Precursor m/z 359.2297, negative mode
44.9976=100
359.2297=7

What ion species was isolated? [M+HCOO]-
Which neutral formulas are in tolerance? C15H30N4O3 (-0.9 ppm)
Neutral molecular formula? C15H30N4O3
What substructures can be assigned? methoxy; urea; piperidine
2D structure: C1CC(CNC(=O)NCCOC)CCN1C(=O)NC(C)(C)C
Which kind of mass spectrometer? Orbitrap ID-X
Collision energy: NCE 15
